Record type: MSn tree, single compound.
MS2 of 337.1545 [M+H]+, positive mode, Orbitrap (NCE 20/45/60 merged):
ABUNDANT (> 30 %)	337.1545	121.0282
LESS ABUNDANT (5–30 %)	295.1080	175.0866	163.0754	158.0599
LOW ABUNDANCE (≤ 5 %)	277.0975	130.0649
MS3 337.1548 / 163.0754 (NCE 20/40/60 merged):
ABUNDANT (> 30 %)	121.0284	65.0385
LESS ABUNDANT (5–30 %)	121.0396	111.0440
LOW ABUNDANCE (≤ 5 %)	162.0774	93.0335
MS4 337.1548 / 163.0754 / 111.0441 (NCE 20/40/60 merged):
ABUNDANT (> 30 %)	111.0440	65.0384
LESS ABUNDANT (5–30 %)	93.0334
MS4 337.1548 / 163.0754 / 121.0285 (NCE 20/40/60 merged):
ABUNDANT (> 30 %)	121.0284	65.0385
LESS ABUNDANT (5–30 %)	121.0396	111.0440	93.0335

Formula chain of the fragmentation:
C20H21N2O3+, minus C10H10N2O gives C10H11O2+, minus C4H4 gives C6H7O2+
C20H21N2O3+, minus C10H10N2O gives C10H11O2+, minus C3H6 gives C7H5O2+
1. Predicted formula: C20H20N2O3
2. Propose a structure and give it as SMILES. CC(C)Oc1ccc(C(=O)NCc2cncc(-c3ccoc3)c2)cc1
